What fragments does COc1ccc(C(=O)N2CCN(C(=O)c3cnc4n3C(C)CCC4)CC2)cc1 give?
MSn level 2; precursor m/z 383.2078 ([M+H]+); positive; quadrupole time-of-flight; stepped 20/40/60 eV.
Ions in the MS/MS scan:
below 5%: 92.0263 121.0401
5-30%: 77.0393 107.0501 121.0763 163.0870
above 30% of base peak: 135.0450 383.2098
Ion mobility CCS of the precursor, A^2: 196.7
